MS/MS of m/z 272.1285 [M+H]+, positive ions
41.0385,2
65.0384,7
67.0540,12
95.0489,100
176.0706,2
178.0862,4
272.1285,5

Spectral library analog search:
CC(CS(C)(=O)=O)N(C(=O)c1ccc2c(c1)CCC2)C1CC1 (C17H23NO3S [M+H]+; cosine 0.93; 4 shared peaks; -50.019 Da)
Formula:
C16H17NO3
Q: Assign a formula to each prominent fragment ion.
95.0489 C6H7O+; 67.0540 C5H7+; 65.0384 C5H5+
Best-matching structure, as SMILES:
Cc1ccoc1CN1CCc2c(cccc2C(=O)O)C1
Instrument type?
Orbitrap ID-X
Collision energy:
stepped or merged NCE 15/20/60
